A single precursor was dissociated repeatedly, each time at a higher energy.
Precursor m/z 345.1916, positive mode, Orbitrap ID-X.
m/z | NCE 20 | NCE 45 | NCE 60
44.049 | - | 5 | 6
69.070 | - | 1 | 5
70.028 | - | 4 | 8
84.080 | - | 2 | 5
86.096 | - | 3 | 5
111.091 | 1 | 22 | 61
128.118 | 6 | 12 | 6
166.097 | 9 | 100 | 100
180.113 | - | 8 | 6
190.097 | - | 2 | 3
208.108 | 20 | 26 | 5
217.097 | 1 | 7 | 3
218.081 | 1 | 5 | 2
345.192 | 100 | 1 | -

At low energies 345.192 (C18H25N4O3+) dominates the spectrum; 166.097 (C8H12N3O+) does so at high energies.
adduct: [M+H]+
fragments: 208.108 C10H14N3O2+; 166.097 C8H12N3O+; 128.118 C6H14N3+; 111.091 C6H11N2+
formula: C18H24N4O3
smiles: C1C(=O)NC(N2CCCCC2)=NC1C(=O)Nc1ccc(OCC)cc1
